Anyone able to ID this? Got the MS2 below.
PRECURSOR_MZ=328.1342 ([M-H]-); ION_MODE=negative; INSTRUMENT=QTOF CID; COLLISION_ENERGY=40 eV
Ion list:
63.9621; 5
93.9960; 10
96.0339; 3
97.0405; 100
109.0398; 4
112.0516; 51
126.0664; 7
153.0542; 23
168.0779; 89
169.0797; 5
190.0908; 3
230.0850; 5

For [M-H]- the neutral molecule weighs 328.1342 + 1.0073 = 329.1415.
There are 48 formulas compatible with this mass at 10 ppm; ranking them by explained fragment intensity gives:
C14H23N3O4S +1.7 ppm, 100%
C13H21FN5O2P -0.6 ppm, 98%
C9H18F3N7O3 -2.6 ppm, 97%
Assigning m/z 63.9621 as O2S- works for C14H23N3O4S; the same peak has no subformula in C13H21FN5O2P.
We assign C14H23N3O4S, which fits the MS/MS peaks best (+1.7 ppm; RDBE = 5).
Formulas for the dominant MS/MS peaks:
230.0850 C10H16NO3S-, loss of C4H6N2O
168.0779 C7H10N3O2-, loss of C7H12O2S
126.0664 C5H8N3O-, loss of C9H14O3S
109.0398 C5H5N2O-, loss of C9H17NO3S
97.0405 C4H5N2O-, loss of C10H17NO3S
93.9960 CH4NO2S-, loss of C13H18N2O2
63.9621 O2S-, loss of C14H22N3O2
Give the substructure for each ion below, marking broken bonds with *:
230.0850 *C(=O)CN(C)S(=O)(=O)CC1CCCCC1
168.0779 *N(C)CC(=O)Nc1cc(C)on1
97.0405 *Nc1cc(C)on1
93.9960 *N(C)S(*)(=O)=O
Match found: C14H23N3O4S / Cc1cc(NC(=O)CN(C)S(=O)(=O)CC2CCCCC2)no1
